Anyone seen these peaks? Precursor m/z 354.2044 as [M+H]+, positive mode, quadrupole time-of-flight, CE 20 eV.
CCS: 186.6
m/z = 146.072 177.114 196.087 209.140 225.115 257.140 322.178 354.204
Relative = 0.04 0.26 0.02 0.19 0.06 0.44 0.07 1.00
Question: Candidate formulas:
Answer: C15H32NO6P (+1.1 ppm), C18H23N7O (+2.0 ppm), C17H27N3O5 (+5.8 ppm); 35 CHNOPSFCl formulas within 10 ppm
Question: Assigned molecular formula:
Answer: C18H23N7O
Question: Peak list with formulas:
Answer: 257.140 C14H17N4O+; 209.140 C10H17N4O+; 177.114 C9H13N4+
Question: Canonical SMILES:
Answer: COC1CC(c2nc(-c3cccnc3)c[nH]2)N(Cc2nnc(C)n2C)C1
